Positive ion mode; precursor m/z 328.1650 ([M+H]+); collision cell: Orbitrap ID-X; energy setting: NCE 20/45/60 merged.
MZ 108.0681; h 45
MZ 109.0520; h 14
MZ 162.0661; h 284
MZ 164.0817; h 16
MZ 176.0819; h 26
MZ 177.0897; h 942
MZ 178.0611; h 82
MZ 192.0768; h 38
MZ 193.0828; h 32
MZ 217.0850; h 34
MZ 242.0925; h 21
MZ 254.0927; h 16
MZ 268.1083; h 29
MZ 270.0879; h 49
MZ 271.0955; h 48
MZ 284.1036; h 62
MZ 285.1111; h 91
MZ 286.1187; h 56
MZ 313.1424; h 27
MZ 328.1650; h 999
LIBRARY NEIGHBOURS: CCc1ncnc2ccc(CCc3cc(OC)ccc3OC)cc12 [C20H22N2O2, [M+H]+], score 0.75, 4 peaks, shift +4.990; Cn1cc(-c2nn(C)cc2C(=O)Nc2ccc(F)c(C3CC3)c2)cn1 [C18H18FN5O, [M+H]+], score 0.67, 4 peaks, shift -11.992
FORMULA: C18H21N3O3
PRECURSOR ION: C18H22N3O3+
FRAGMENTS: 286.1187 C15H16N3O3+; 285.1111 C15H15N3O3+; 284.1036 C15H14N3O3+; 271.0955 C14H13N3O3+; 270.0879 C14H12N3O3+; 178.0611 C8H8N3O2+; 177.0897 C9H11N3O+; 162.0661 C8H8N3O+
SMILES: c1ccc(OCCC)cc1Oc1cc2c(cc1N)n(C)c(=O)n2C
